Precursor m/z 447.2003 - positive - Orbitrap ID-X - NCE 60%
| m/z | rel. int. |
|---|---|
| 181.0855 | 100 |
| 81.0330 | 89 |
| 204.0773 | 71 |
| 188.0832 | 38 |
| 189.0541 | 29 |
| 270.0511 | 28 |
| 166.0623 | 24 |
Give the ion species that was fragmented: [M+H]+. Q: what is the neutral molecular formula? C24H30O8. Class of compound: Lignans, neolignans and related compounds > Furanoid lignans. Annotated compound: Yangambin. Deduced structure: O(C)c1cc(C2OCC3C(c4cc(OC)c(OC)c(OC)c4)OCC23)cc(OC)c1OC. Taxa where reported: Magnolia biondii, Artemisia arborescens, Virola elongata, Piper caninum and 26 more.
